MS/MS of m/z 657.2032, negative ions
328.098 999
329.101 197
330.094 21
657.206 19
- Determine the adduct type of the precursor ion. [2M-H]-
- Monoisotopic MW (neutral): 329.1043
- what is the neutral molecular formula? C16H16ClN5O
- Write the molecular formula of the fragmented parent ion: C32H31Cl2N10O2-
- Instrument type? Bruker timsTOF Pro 2
- CE: 20 eV
- Collision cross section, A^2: 249.6
